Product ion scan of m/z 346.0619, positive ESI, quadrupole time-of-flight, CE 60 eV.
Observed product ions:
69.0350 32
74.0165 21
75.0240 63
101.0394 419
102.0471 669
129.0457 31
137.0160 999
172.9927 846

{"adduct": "[M+H]+", "formula": "C15H17Cl2NO4", "precursor_ion": "C15H18Cl2NO4+", "fragments": "172.9927 C8H7Cl2+; 137.0160 C8H6Cl+; 102.0471 C8H6+", "smiles": "O=C(O)CN(CCc1ccc(Cl)cc1Cl)C(=O)C1CCOC1", "name": "2-{N-[2-(2,4-dichlorophenyl)ethyl]-1-(oxolan-3-yl)formamido}acetic acid"}
